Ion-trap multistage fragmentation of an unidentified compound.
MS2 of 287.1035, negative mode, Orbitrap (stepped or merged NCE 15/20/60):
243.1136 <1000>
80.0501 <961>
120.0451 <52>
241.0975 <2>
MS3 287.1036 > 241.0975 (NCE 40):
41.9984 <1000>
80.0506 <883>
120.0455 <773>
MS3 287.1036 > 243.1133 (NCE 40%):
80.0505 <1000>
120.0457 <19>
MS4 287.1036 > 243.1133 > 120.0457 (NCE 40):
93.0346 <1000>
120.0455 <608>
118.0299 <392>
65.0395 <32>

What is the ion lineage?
C15H15N2O4- -(CH2O2)-> C14H13N2O2-
C15H15N2O4- -(CO2)-> C14H15N2O2- -(C7H9NO)-> C7H6NO-
adduct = [M-H]-
formula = C15H16N2O4
smiles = COc1ccc(C(NC(=O)c2c[nH]cc2C)C(=O)O)cc1
